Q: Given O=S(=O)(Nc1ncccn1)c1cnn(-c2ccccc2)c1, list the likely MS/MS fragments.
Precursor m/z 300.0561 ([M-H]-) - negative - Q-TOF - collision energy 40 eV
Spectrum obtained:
```text
Masse 92.0246, Int. 40 [C4H2N3-];
Masse 92.0501, Int. 25;
Masse 93.0340, Int. 14;
Masse 105.0334, Int. 9;
Masse 116.0518, Int. 2;
Masse 132.0442, Int. 2;
Masse 141.0460, Int. 29 [C9H5N2-];
Masse 143.0615, Int. 100 [C9H7N2-];
Masse 155.0495, Int. 5;
Masse 157.0767, Int. 4;
Masse 182.0731, Int. 2;
Masse 209.0834, Int. 14
```
CCS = 239.1
